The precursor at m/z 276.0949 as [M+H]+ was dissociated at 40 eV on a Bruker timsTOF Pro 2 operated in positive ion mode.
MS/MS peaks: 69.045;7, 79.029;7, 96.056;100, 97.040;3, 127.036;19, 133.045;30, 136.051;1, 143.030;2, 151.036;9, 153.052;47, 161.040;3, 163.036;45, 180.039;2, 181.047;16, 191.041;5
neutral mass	275.0870
precursor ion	C14H12F2N3O+
fragments	163.036 C10H5F2+; 153.052 C9H7F2+; 96.056 C4H6N3+
formula	C14H11F2N3O
rdbe	10
groups	amide, benzene ring, aryl fluoride
smiles	O=C(Nc1cnccn1)C1CC1c1ccc(F)cc1F
name	2-(2,4-difluorophenyl)-N-(pyrazin-2-yl)cyclopropane-1-carboxamide
